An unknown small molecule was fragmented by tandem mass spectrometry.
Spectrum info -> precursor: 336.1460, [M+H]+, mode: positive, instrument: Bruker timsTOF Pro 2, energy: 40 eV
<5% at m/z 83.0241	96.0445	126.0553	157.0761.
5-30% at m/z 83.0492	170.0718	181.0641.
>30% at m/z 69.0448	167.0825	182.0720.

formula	C18H17N5O2
name	4-({[(2S,3S)-2-(3-methyl-1,2,4-oxadiazol-5-yl)oxolan-3-yl]methyl}amino)quinoline-3-carbonitrile
smiles	Cc1noc(C2OCCC2CNc2c(C#N)cnc3ccccc23)n1
